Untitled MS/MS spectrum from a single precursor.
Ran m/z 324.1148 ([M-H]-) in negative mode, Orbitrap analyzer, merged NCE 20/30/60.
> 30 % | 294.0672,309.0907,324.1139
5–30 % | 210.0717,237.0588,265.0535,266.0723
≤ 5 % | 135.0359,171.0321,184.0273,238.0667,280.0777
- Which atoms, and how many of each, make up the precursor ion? C18H15FN3O2-
- MS2 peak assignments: 309.0907 C17H12FN3O2-; 294.0672 C16H9FN3O2-
- What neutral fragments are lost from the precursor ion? CH3 (a methyl radical) to 309.0907
- Empirical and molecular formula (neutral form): C18H16FN3O2
- Moieties: methoxy, aniline nitrogen, benzene ring, pyrazole, aryl fluoride
- Output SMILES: COc1cc2c(cc1OC)-c1[nH]nc(Nc3cccc(F)c3)c1C2
